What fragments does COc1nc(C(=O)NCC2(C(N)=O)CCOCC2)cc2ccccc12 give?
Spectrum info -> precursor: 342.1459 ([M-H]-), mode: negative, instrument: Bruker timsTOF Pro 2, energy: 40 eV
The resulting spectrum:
Big peaks, above 30% of base peak | 108.0454 [C6H6NO-],110.0616 [C6H8NO-],128.0716 [C6H10NO2-]
Mid-size peaks, 5-30% | 80.0511 [C5H6N-],98.0620 [C5H8NO-],126.0566 [C6H8NO2-]
Small peaks, below 5% | 111.0350 [C5H5NO2-],144.0460 [C9H6NO-],324.1384 [C18H18N3O3-]
Collision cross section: 184.9
